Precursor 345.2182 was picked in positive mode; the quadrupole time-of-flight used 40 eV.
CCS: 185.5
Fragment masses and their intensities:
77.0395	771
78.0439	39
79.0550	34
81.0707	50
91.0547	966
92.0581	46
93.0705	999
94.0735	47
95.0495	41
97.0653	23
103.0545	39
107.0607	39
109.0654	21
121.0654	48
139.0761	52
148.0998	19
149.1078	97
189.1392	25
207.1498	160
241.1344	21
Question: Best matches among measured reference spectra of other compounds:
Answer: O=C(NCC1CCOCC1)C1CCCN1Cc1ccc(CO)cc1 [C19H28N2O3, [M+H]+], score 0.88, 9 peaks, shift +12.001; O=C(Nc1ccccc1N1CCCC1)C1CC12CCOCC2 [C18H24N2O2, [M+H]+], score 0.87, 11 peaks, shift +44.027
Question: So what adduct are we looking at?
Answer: [M+H]+
Question: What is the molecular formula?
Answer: C20H28N2O3
Question: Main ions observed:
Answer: 207.1498 C12H19N2O+; 149.1078 C9H13N2+; 93.0705 C7H9+; 91.0547 C7H7+; 77.0395 C6H5+
Question: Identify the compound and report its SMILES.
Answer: CC1CN(c2ccccc2NC(=O)C2CC23CCOCC3)CC(C)O1
